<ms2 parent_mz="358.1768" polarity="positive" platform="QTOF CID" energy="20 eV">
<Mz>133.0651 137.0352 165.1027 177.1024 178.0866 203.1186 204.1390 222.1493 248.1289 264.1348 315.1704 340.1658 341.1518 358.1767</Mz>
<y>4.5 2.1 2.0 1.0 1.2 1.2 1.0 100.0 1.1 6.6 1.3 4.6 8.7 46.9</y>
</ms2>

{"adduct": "[M+H]+", "formula": "C19H23N3O4", "neutral_losses": "H3N (ammonia) to 341.1518; H2O (water) to 340.1658", "smiles": "CC1(C)CN(C(=O)c2cc(C(N)=O)c[nH]2)CC(COc2ccccc2)O1"}
